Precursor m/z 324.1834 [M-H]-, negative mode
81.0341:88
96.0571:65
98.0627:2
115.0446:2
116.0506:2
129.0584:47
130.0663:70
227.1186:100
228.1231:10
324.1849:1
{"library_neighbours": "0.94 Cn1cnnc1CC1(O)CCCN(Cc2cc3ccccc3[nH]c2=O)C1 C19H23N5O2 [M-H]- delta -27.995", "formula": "C18H23N5O", "smiles": "Cn1cnnc1CC1(O)CCCN(Cc2cccc3[nH]ccc23)C1", "instrument": "Bruker timsTOF Pro 2", "collision_energy": "40 eV", "ccs": "172.0"}
